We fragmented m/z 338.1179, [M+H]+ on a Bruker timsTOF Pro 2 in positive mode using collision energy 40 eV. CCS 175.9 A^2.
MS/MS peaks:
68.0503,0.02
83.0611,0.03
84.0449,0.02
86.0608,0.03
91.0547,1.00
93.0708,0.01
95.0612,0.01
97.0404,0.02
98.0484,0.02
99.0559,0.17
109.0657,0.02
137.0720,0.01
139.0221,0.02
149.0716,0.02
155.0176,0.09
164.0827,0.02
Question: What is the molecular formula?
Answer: C15H19N3O4S
Question: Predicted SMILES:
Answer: Cc1cccc(S(=O)(=O)N2CC(O)C(Oc3cnn(C)c3)C2)c1
Question: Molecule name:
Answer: (3R,4R)-4-[(1-methyl-1H-pyrazol-4-yl)oxy]-1-(3-methylbenzenesulfonyl)pyrrolidin-3-ol
